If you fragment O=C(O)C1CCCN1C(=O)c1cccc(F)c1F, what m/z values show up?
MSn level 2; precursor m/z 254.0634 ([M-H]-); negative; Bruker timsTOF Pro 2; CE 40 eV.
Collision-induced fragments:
Product m/z | Height | assignment
:-: | :-: | :-:
162.035 | 100 | 
142.066 | 28 | 
113.020 | 19 | C6H3F2-
93.015 | 7 | C6H2F-
114.034 | 4 | 
95.029 | 2 | C6H4F-
